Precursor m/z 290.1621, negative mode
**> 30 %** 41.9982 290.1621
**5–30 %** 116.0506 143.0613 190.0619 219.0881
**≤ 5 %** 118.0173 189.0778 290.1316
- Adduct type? [M-H]-
- Formulas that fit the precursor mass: C14H21N5O2 (-0.5 ppm), C14H29NOS2 (+1.1 ppm), C11H22FN5O3 (-4.4 ppm); 6 CHNOPSFCl formulas within 5 ppm
- MolecularFormula: C14H21N5O2
- Fragment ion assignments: 219.0881 C10H11N4O2-; 190.0619 C9H8N3O2-; 41.9982 CNO-
- Are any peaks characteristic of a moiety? 41.9982 = cyanate
- What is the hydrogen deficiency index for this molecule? 7
- Give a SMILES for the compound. CN(C)C(=O)c1cc(NC(=O)N2CC(N(C)C)C2)ccn1
- Which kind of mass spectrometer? Orbitrap ID-X, MSn scans merged into one pseudo-MS2
- CE: merged NCE 20/30/40/45/60
